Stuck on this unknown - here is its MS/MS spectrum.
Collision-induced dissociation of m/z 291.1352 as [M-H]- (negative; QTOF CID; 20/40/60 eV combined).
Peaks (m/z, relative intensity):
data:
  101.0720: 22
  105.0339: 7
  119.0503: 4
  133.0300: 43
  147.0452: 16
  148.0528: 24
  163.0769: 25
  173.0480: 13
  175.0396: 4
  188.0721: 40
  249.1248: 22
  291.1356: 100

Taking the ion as [M-H]-, the neutral mass is 291.1352 + 1.0073 = 292.1425 Da.
23 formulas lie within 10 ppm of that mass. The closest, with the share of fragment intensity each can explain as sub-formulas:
C15H20N2O4 +0.6 ppm, 100%
C8H20N8O2S -1.8 ppm, 94%
C9H21N6O3P +4.1 ppm, 73%
C8H17FN8O3 +5.9 ppm, 81%
C11H16N8O2 +9.8 ppm, 100%
C15H20N2O4 and C11H16N8O2 tie on the fragments. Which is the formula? C15H20N2O4 (+0.6 ppm, RDBE 7).
Interpretation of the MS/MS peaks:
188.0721 C11H10NO2-, loss of C4H9NO2
163.0769 C10H11O2-, loss of C5H8N2O2
148.0528 C9H8O2-, loss of C6H11N2O2
133.0300 C8H5O2-, loss of C7H14N2O2
101.0720 C4H9N2O-, loss of C11H10O3
Which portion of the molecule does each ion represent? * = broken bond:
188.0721 *CNC(=O)C1COc2cc(*)ccc2C1
163.0769 *C1COc2cc(OC)ccc2C1
148.0528 *Oc1ccc2c(c1)OCC(*)C2
101.0720 *NCCNC(C)=O
The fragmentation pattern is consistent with COc1ccc2c(c1)OCC(C(=O)NCCNC(C)=O)C2, formula C15H20N2O4.
